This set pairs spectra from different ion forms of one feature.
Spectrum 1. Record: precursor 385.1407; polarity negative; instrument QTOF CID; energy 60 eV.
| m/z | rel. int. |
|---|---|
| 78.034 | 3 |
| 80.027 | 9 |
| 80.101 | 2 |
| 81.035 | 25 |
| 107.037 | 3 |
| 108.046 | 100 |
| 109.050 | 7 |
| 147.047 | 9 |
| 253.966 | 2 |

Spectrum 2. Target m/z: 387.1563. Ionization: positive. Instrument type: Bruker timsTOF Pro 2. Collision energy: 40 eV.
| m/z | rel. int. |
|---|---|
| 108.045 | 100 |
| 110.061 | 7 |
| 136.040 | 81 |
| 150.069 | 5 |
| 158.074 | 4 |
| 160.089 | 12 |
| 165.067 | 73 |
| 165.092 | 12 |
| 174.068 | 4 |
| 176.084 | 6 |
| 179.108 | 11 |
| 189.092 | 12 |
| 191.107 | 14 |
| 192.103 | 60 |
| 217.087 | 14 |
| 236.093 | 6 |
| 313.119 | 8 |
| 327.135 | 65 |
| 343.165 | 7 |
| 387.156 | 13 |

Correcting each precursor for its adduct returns 386.1480 from 385.1407 as [M-H]-; 386.1490 from 387.1563 as [M+H]+.
Anyone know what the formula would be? C20H22N2O6
Major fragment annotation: from the [M-H]- precursor, 147.047 C9H7O2-, 108.046 C6H6NO-, 107.037 C6H5NO-, 78.034 C5H4N-
What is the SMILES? COc1cc2c(cc1OC)C(CC(=O)O)N(C(=O)c1cccc(=O)n1C)CC2
